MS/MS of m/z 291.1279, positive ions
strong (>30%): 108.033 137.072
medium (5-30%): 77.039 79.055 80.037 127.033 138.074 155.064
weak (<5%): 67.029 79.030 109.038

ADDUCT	[M+H]+
CANDIDATE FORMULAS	C15H24Cl2O (+0.7 ppm), C8H17F3N4O4 (+1.5 ppm), C14H18N4OS (+1.7 ppm), C12H23N2O2PS (-4.0 ppm), C11H22N4OS2 (-9.9 ppm); 29 CHNOPSFCl formulas within 10 ppm
FORMULA	C14H18N4OS
PRECURSOR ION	C14H19N4OS+
FRAGMENTS	155.064 C7H11N2S+, 137.072 C7H9N2O+, 127.033 C5H7N2S+, 108.033 C5H4N2O+, 80.037 C4H4N2+, 67.029 C3H3N2+
SMILES	CCCc1cc(C(=O)Nc2nc3c(s2)CCCC3)[nH]n1
INSTRUMENT	Bruker timsTOF Pro 2
COLLISION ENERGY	60 eV
CCS	171.5
